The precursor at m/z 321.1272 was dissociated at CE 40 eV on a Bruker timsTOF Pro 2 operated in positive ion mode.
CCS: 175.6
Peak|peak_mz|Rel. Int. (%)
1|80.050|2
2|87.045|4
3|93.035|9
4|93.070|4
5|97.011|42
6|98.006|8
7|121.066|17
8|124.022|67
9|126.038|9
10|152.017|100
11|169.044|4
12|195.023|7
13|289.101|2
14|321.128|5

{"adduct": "[M+H]+", "fragments": "169.044 C7H9N2OS+; 152.017 C7H6NOS+; 126.038 C6H8NS+; 124.022 C6H6NS+; 121.066 C8H9O+; 98.006 C4H4NS+; 93.035 C6H5O+; 87.045 C4H7O2+", "formula": "C16H20N2O3S", "rdbe": "8", "smiles": "COC(=O)C1C2CCC(C2)C1NC(=O)c1scnc1C1CC1"}
